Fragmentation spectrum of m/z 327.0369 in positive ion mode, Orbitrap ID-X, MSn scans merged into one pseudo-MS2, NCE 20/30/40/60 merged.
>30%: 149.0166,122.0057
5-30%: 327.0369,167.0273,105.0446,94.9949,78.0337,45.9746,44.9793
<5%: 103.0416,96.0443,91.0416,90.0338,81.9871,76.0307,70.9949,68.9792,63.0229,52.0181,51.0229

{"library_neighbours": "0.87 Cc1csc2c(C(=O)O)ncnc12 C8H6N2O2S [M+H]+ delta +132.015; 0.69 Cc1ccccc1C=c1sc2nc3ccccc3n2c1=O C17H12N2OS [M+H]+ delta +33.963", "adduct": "[M+H]+", "formula": "C15H10N4OS2", "smiles": "O=c1nc(SCc2cccc3nsnc23)[nH]c2ccccc12"}
